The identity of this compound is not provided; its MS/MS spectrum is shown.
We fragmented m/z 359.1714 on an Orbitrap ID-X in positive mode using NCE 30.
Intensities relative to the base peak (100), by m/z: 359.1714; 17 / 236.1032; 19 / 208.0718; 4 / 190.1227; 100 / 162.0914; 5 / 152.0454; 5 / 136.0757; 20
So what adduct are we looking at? [M+H]+
What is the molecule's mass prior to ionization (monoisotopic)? 358.1641
Give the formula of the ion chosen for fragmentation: C18H23N4O4+
Major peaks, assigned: 236.1032 C11H14N3O3+, 190.1227 C12H16NO+, 136.0757 C8H10NO+
The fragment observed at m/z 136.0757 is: C8H10NO+
Interpret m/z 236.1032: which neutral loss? C7H9NO
Molecular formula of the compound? C18H22N4O4
double_bond_equivalents: 10
Structural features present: amide, methoxy, aniline nitrogen, benzene ring, piperidine, pyrimidine
Give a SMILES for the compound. COc1ccccc1N1CCC(NC(=O)c2cn(C)c(=O)[nH]c2=O)CC1
